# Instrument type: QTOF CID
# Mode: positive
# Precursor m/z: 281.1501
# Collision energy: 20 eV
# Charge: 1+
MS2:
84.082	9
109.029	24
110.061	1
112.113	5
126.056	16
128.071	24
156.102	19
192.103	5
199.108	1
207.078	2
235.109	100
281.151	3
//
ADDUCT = [M+H]+
NEUTRAL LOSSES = C2H6O (ethanol) to 235.109
FORMULA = C14H20N2O4
RDBE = 6
SMILES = O(CC)C(=O)N1CCC(NC(=O)c2occc2C)CC1
